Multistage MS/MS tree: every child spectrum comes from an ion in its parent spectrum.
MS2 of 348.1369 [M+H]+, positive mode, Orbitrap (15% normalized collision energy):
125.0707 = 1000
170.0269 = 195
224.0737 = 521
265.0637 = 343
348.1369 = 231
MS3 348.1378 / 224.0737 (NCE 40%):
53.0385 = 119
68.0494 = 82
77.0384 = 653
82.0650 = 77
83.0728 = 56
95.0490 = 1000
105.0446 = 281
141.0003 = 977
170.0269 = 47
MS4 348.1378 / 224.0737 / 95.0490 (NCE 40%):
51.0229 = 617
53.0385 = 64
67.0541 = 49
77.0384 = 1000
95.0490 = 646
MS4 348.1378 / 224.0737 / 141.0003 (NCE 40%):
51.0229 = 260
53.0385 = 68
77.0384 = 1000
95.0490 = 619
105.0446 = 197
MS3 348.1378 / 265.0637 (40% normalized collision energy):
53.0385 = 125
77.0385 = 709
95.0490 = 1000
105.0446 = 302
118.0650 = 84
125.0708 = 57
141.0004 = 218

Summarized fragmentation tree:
C17H22N3O3S+, minus C6H8N2O gives C11H14NO2S+, minus C5H9N gives C6H5O2S+
- Empirical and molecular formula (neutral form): C17H21N3O3S
- Structure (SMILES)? Cc1cc(OC2CCN(S(=O)(=O)c3ccccc3)CC2)nc(C)n1
